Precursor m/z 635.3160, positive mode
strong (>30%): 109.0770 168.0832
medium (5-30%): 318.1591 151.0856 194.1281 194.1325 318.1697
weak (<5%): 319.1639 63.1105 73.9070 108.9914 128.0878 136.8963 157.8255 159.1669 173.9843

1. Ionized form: [2M+H]+
2. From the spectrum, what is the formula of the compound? C17H20FN3O2
3. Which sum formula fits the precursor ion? C34H41F2N6O4+
4. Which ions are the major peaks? 194.1281 C10H16N3O+, 151.0856 C8H11N2O+
5. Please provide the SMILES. Cc1n[nH]c(C)c1CCC(=O)N1CCOc2ccc(F)cc2C1
6. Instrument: Bruker timsTOF Pro 2
7. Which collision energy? 60 eV
8. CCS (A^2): 234.6
